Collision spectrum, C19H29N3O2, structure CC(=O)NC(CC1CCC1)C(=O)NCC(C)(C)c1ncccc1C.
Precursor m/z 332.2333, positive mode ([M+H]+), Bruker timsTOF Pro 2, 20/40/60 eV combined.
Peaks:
big peaks (over 30%): 148.1127 332.2339 | mid-size peaks (5 to 30%): 98.0970 106.0656 107.0733 118.0656 140.1074 165.1390 | small peaks (up to 5%): 81.0705 132.0811 133.0887 290.2227
Collision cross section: 182.2
